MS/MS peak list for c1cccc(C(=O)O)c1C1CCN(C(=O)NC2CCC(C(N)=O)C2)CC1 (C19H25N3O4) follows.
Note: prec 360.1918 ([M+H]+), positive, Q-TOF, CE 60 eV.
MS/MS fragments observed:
#1 91.0547 <146>
#2 111.0925 <81>
#3 115.0549 <199>
#4 117.0708 <335>
#5 127.0551 <194>
#6 128.0628 <999>
#7 130.0777 <96>
#8 141.0711 <111>
#9 143.0864 <566>
#10 152.0628 <80>
#11 153.0705 <166>
#12 171.0814 <140>
